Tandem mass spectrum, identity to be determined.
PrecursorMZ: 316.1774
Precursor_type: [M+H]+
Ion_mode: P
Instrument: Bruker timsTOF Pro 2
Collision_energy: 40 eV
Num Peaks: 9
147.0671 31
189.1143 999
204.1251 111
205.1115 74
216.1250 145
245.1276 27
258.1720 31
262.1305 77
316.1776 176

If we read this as [M+H]+, the neutral should be 316.1774 - 1.0073 = 315.1701 Da.
Candidate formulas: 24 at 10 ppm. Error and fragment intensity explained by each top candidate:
C13H22FN5O3 -1.7 ppm, 98%
C16H21N5O2 +1.9 ppm, 100%
C14H26N3O3P -3.3 ppm, 98%
C15H26ClN3O2 -3.9 ppm, 98%
C11H19F2N9 -9.6 ppm, 88%
Chosen: C16H21N5O2. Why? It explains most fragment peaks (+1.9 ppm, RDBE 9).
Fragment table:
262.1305 C12H16N5O2+, loss of C4H6
258.1720 C14H20N5+, loss of C2H2O2
216.1250 C11H14N5+, loss of C5H8O2
204.1251 C10H14N5+, loss of C6H8O2
189.1143 C10H13N4+, loss of C6H9NO2
Substructure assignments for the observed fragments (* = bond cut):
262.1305 *OCc1nc(-c2cnc(C3CCCC3)nc2N)no1
Spectrum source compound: Nc1nc(C2CCCC2)ncc1-c1noc(COCC2CC2)n1, C16H21N5O2.
